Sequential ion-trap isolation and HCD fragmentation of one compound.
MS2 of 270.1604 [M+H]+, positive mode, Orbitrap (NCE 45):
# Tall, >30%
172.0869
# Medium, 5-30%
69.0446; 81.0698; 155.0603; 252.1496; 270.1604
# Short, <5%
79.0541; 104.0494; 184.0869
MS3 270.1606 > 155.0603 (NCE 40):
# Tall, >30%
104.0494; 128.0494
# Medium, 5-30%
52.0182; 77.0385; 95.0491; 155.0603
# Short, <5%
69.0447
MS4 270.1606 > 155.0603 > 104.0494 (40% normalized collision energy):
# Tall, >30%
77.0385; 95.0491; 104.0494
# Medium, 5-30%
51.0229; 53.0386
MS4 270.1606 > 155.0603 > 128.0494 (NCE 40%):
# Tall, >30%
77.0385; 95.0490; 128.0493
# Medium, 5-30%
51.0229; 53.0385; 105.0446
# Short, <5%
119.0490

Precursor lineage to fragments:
C16H20N3O+ -(C6H13NO)-> C10H7N2+ -(C3HN)-> C7H6N+
C16H20N3O+ -(C6H13NO)-> C10H7N2+ -(CHN)-> C9H6N+
Anyone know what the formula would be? C16H19N3O. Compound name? (1S,2S)-2-[(2-phenylpyrimidin-4-yl)amino]cyclohexan-1-ol. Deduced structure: OC1CCCCC1Nc1ccnc(-c2ccccc2)n1.
